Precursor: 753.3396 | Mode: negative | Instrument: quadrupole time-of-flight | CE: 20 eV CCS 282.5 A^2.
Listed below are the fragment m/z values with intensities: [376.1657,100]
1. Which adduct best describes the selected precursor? [2M-H]-
2. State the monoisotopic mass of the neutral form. 377.1739
3. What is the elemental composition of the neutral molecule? C22H23N3O3
4. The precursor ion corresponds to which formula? C44H45N6O6-
5. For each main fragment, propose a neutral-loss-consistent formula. 376.1657 C22H22N3O3-
